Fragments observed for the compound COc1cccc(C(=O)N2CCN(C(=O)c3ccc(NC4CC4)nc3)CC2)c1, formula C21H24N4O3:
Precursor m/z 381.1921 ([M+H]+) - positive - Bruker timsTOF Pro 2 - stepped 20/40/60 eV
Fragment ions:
peak_mz <- c(77.039, 78.035, 92.026, 106.066, 107.050, 118.053, 133.076, 135.045, 161.072, 381.193)
rel <- c(57, 22, 27, 38, 85, 56, 81, 205, 1000, 93)
ann <- c("C6H5+", "C5H4N+", NA, "C7H8N+", "C7H7O+", "C7H6N2+", "C8H9N2+", "C8H7O2+", "C9H9N2O+", "C21H25N4O3+")
CCS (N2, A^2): 199.3
